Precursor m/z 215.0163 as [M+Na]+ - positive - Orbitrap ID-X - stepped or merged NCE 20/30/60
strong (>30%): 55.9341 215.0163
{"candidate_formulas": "C6H8O7 (+0.4 ppm), C7H7ClF2N2 (+2.6 ppm), C7H12O2S2 (-4.1 ppm)", "formula": "C6H8O7"}
